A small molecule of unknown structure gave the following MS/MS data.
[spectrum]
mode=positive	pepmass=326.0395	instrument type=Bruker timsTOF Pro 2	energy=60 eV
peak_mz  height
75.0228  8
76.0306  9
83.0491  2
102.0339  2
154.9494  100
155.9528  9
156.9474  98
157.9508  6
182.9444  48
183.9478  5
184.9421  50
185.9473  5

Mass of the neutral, [M+H]+ basis: 326.0395 - 1.0073 = 325.0322 Da
Elemental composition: C14H16BrNO3, +2.7 ppm, RDBE 7.
Identify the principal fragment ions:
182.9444 C7H4BrO+, loss of C7H13NO2
154.9494 C6H4Br+, loss of C8H13NO3
76.0306 C6H4+, loss of C8H13BrNO3
75.0228 C6H3+, loss of C8H14BrNO3
Best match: 6-(2-bromobenzoyl)-2,9-dioxa-6-azaspiro[4.5]decane (C14H16BrNO3), SMILES O1CCN(C(=O)c2ccccc2Br)C2(CCOC2)C1
